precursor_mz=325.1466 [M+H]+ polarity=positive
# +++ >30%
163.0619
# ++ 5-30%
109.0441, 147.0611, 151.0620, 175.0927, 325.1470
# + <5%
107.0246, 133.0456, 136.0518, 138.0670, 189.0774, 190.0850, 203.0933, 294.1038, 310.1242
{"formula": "C18H17FN4O", "fragments": "310.1242 C17H15FN4O+; 190.0850 C9H10N4O+; 175.0927 C12H12F+; 163.0619 C7H7N4O+; 151.0620 C6H7N4O+; 147.0611 C10H8F+; 136.0518 C6H6N3O+; 109.0441 C7H6F+", "smiles": "Cc1noc2ncnc(N3CC4(CCC4)C3c3ccc(F)cc3)c12", "instrument": "Bruker timsTOF Pro 2", "collision_energy": "20 eV", "ccs": "174.6"}
